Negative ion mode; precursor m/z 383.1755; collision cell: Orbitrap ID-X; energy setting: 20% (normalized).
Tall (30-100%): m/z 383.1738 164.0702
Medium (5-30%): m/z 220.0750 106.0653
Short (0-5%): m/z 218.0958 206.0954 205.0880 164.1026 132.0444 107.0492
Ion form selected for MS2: [M-H]-. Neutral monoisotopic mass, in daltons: 384.1838. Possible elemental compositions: C15H30FN2O6P (+0.6 ppm), C18H21FN8O (+1.4 ppm), C25H24N2O2 (-2.6 ppm), C10H28N10O2S2 (-2.7 ppm), C23H23F3N2 (+3.8 ppm); 40 CHNOPSFCl formulas within 5 ppm. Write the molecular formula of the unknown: C25H24N2O2. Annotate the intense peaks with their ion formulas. 205.0880 C15H11N-; 164.0702 C9H10NO2-; 106.0653 C7H8N-. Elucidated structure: c1ccccc1C(CNC(=O)COc1ccc(C)cc1)c1c[nH]c2ccccc12. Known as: N-[2-(1H-indol-3-yl)-2-phenylethyl]-2-(4-methylphenoxy)acetamide.
